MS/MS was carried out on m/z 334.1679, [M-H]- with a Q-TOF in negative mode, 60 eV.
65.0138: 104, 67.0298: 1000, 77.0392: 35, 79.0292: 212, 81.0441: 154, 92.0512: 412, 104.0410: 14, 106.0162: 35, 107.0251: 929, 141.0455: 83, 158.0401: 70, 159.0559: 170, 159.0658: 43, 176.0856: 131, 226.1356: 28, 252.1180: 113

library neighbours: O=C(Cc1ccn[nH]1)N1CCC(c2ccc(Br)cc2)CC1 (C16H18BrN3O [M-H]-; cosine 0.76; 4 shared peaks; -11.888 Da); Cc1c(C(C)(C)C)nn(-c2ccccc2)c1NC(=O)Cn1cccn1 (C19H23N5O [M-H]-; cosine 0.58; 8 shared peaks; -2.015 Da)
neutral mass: 335.1746
candidate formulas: C19H21N5O (+1.7 ppm), C11H25N7O3S (+3.6 ppm), C12H26N5O4P (+8.8 ppm); 28 CHNOPSFCl formulas within 10 ppm
formula: C19H21N5O
precursor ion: C19H20N5O-
fragments: 176.0856 C9H10N3O-; 107.0251 C5H3N2O-; 67.0298 C3H3N2-
smiles: O=C(Cn1ccnc1)Nc1cc(C2CCCC2)nn1-c1ccccc1
